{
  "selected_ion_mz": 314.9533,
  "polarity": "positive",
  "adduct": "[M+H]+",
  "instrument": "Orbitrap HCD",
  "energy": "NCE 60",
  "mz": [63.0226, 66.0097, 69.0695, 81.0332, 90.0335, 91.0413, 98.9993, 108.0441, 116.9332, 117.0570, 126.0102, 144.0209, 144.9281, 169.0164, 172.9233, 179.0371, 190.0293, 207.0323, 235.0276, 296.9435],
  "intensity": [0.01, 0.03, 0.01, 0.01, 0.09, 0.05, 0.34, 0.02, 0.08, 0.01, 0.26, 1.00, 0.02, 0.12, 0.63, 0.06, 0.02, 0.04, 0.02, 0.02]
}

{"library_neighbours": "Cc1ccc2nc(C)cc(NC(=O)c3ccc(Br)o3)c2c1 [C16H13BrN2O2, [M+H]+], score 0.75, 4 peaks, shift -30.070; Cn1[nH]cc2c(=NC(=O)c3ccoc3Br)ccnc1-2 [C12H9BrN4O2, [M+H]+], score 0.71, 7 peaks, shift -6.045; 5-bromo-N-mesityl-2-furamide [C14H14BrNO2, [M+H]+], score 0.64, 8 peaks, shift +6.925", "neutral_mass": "313.9458", "formula": "C11H8BrClN2O2", "smiles": "Cc1nc(NC(=O)c2ccc(Br)o2)ccc1Cl", "name": "5-bromo-N-(5-chloro-6-methyl-2-pyridinyl)-2-furamide"}
